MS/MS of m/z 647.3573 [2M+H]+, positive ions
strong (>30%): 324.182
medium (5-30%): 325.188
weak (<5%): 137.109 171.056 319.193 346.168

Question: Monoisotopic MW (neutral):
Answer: 323.1746
Question: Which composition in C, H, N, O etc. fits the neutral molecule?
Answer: C18H21N5O
Question: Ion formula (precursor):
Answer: C36H43N10O2+
Question: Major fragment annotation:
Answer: 324.182 C18H22N5O+
Question: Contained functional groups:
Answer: amide; benzene ring; pyrazole
Question: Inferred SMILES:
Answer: CCC(NC(=O)c1c[nH]nc1-c1ccccc1)c1cnn(CC)c1
Question: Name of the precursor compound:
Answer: N-[1-(1-ethyl-1H-pyrazol-4-yl)propyl]-3-phenyl-1H-pyrazole-4-carboxamide
Question: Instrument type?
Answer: Bruker timsTOF Pro 2
Question: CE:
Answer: 20 eV
Question: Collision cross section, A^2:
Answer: 248.4
